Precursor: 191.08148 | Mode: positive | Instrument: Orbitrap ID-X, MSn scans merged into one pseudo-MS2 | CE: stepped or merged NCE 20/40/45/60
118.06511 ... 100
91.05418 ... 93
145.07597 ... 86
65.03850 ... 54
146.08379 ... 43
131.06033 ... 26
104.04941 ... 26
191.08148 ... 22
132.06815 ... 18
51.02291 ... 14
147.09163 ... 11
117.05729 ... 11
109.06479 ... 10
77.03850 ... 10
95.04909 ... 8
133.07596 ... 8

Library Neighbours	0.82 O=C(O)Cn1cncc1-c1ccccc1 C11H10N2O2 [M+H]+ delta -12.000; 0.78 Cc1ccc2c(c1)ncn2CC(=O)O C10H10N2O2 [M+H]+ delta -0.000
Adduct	[M+H]+
Candidate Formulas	C10H10N2O2 (-0.1 ppm), C5H11ClN6 (+4.4 ppm)
Formula	C10H10N2O2
Rdbe	7
Smiles	Cc1ccc2ncn(CC(=O)O)c2c1
